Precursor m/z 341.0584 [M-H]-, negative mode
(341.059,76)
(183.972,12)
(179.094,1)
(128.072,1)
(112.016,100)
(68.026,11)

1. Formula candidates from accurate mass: C14H16Cl2N4O2 (+1.9 ppm), C14H24Cl2OS2 (+3.3 ppm), C8H10F4N8OS (+6.5 ppm), C11H17Cl2F5N2 (-9.4 ppm), C14H21Cl2FO2S (+9.8 ppm); 121 CHNOPSFCl formulas within 10 ppm
2. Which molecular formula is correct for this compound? C14H16Cl2N4O2
3. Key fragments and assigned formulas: 68.026 C2H2N3-
4. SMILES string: n1ncc(C(=O)NCC(O)C(C)C)n1-c1cccc(Cl)c1Cl
5. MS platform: Bruker timsTOF Pro 2
6. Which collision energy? 20 eV
7. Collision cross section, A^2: 177.2
